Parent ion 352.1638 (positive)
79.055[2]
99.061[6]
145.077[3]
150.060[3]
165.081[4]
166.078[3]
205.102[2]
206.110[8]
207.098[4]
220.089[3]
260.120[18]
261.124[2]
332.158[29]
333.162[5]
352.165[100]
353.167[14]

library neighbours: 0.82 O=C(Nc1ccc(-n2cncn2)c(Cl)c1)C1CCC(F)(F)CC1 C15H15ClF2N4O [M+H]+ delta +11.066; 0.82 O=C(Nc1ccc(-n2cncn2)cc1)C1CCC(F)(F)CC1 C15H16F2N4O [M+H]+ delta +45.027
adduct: [M+H]+
formula: C18H20F3N3O
neutral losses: FH (hydrogen fluoride) to 332.158
groups: amide; benzene ring; pyrazole; aryl fluoride
smiles: Cc1cc(C)n(-c2ccc(NC(=O)C3CCC(F)(F)CC3)cc2F)n1
instrument: Bruker timsTOF Pro 2
collision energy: stepped 20/40/60 eV
ccs: 191.2
